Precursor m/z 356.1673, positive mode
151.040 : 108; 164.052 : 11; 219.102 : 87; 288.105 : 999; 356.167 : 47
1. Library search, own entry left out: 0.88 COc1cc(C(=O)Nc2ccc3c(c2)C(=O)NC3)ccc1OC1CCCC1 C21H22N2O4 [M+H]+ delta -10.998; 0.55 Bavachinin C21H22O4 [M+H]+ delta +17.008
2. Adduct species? [M+H]+
3. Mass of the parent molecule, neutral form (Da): 355.1595
4. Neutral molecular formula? C18H23F2NO4
5. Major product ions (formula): 288.105 C13H16F2NO4+
6. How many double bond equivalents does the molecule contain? 7
7. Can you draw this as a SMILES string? COc1ccc(C(=O)N2CCOC(C(F)F)C2)c(OC2CCCC2)c1
8. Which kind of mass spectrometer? Bruker timsTOF Pro 2
9. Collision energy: 20 eV
10. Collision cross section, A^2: 180.9
